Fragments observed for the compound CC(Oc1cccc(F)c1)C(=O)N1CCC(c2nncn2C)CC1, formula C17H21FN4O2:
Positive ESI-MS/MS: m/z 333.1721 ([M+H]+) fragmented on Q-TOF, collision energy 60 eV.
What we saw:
STRONG (above 30% of base peak) at m/z 110.0720.
MEDIUM (5-30%) at m/z 82.0655 / 84.0567 / 91.0552 / 95.0299 / 96.0817 / 109.0459 / 111.0612 / 124.0879 / 139.0567 / 150.1037 / 167.1301.
Collision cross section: 172.4
